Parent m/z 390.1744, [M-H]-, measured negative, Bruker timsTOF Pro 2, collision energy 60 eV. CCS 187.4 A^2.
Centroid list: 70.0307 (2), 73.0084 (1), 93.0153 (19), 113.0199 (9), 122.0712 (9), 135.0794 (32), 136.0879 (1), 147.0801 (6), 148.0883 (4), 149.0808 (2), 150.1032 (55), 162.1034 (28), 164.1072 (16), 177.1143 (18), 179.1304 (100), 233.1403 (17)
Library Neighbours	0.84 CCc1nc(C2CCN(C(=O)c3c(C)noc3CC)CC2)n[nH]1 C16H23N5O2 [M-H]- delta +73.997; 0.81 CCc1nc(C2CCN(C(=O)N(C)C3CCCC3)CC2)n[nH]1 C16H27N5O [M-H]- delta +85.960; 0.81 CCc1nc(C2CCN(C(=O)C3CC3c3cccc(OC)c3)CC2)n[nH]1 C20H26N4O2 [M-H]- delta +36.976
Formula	C19H23F2N5O2
Smiles	C(=O)(CCNC(=O)c1ccc(F)cc1F)N1CCC(c2n[nH]c(CC)n2)CC1
